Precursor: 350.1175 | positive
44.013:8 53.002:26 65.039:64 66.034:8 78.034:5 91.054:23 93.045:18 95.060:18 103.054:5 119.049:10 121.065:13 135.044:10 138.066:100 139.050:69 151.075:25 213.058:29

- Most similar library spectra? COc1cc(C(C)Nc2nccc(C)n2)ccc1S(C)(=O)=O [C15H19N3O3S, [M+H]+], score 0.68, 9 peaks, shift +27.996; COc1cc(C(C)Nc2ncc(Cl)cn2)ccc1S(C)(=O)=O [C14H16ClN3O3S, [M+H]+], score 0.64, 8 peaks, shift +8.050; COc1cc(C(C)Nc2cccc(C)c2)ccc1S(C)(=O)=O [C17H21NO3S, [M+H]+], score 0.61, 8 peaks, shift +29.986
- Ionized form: [M+H]+
- Suggest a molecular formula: C16H19N3O4S
- Peak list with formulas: 213.058 C10H13O3S+; 138.066 C6H8N3O+; 93.045 C5H5N2+; 91.054 C7H7+; 53.002 C3HO+
- Marker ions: 91.054 = benzyl/tropylium
- Structure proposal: c1cc(S(C)(=O)=O)c(OC)cc1C(C)NC(=O)c1ccc(C)nn1
- MS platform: Orbitrap ID-X, MSn scans merged into one pseudo-MS2
- CE: NCE 15/20/40/60 merged
